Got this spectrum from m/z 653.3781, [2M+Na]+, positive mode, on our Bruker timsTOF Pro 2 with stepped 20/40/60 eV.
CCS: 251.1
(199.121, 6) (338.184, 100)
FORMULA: C18H25N3O2
SMILES: CC1CN(C)c2ccccc2CN1C(=O)NC1CC2CCC1O2
